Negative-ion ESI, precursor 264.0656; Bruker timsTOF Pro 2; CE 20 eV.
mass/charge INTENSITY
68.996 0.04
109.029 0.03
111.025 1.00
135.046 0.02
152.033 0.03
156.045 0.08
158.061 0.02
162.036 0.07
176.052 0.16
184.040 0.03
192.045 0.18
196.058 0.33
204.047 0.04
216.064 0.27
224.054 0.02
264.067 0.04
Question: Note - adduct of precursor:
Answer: [M-H]-
Question: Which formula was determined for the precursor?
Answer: C11H10F4NO2-
Question: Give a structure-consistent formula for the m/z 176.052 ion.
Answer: C10H7FNO-
Question: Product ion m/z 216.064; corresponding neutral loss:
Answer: CHFO
Question: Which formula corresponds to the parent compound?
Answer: C11H11F4NO2
Question: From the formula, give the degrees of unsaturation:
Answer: 5
Question: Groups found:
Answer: amide, benzene ring, trifluoromethyl, aryl fluoride
Question: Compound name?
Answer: 2-(2-fluorophenoxy)-N-(2,2,2-trifluoroethyl)propanamide
Question: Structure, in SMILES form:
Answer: CC(Oc1ccccc1F)C(=O)NCC(F)(F)F
